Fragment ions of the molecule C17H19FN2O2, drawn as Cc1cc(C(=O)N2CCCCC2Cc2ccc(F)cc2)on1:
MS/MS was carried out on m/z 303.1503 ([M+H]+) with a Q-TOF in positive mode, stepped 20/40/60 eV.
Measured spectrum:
+++, over 30%: m/z 303.151 [C17H20FN2O2+], 110.025 [C5H4NO2+], 109.046 [C7H6F+]
++, 5 to 30%: m/z 177.108 [C12H14F+], 139.051 [C6H7N2O2+], 135.061 [C9H8F+], 127.051 [C5H7N2O2+], 115.055, 83.031, 82.030
+, up to 5%: m/z 193.098 [C10H13N2O2+], 149.077 [C10H10F+], 133.046 [C9H6F+], 81.071 [C6H9+]
